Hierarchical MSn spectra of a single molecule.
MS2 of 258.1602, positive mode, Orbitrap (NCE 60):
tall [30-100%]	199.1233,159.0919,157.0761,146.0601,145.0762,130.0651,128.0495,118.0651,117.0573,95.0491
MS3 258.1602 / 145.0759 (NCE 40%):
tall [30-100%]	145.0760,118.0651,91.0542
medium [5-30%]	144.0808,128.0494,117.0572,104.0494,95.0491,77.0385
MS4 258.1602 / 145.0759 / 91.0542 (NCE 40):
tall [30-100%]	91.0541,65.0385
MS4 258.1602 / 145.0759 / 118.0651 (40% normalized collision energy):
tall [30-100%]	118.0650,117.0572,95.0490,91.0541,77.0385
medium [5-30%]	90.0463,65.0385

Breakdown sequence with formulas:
C15H20N3O+, minus C6H11NO gives C9H9N2+, minus C2H2N2 gives C7H7+
C15H20N3O+, minus C6H11NO gives C9H9N2+, minus CHN gives C8H8N+
ADDUCT	[M+H]+
FORMULA	C15H19N3O
SMILES	n1c(C(C)C)c(CNC(C)=O)cn1-c1ccccc1
